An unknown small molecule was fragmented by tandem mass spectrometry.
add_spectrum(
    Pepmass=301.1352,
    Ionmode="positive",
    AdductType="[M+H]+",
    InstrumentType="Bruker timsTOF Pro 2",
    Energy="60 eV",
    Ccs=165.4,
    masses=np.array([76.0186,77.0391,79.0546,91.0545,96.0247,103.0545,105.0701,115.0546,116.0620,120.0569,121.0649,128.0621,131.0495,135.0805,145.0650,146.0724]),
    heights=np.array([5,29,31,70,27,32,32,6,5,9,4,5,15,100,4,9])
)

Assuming [M+H]+, what neutral mass results? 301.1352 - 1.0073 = 300.1279 Da.
Note: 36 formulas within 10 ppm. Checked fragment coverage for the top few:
C10H17FN8S -0.6 ppm, 100%
C17H17FN2O2 +1.7 ppm, 100%
C14H18F2N2O3 -2.1 ppm, 100%
C12H18ClFN6 +4.6 ppm, 100%
NOTE: C17H17FN2O2 and C10H17FN8S tie on coverage -> reporting C17H17FN2O2 (+1.7 ppm, RDBE 10)
Candidate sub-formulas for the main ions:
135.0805 C9H11O+, loss of C8H7FN2O
105.0701 C8H9+, loss of C9H9FN2O2
103.0545 C8H7+, loss of C9H11FN2O2
91.0545 C7H7+, loss of C10H11FN2O2; benzyl/tropylium
79.0546 C6H7+, loss of C11H11FN2O2
Bond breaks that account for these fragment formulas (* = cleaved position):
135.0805 *CCc1ccc(OC)cc1*
Identified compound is 1-(3-fluoropyridine-2-carbonyl)-8-methoxy-2,3,4,5-tetrahydro-1H-1-benzazepine; C17H17FN2O2; COc1ccc2c(c1)N(C(=O)c1ncccc1F)CCCC2
